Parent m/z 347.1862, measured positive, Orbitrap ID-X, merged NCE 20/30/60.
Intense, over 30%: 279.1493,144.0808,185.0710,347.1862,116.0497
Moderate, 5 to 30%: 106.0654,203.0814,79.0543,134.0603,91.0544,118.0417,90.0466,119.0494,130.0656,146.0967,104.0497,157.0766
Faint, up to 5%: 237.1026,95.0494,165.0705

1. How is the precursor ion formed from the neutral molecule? [M+H]+
2. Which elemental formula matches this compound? C21H22N4O
3. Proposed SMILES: CC(C)c1ccc(C=NNC(=O)c2cccc(Cn3cccn3)c2)cc1
